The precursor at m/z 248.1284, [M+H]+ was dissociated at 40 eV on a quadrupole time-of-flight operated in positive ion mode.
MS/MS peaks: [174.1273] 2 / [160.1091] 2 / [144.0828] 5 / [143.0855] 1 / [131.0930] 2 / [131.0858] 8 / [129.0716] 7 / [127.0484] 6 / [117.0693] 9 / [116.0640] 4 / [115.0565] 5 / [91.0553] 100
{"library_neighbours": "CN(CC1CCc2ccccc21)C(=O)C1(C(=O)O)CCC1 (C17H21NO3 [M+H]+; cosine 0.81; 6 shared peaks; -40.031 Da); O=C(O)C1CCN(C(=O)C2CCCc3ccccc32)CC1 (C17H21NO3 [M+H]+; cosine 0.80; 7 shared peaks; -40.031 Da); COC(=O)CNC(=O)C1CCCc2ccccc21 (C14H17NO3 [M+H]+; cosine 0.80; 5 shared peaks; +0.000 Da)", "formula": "C14H17NO3", "groups": "carboxylic acid; amide; benzene ring; piperidine", "smiles": "O=C(O)C(=O)N1CCC(Cc2ccccc2)CC1"}
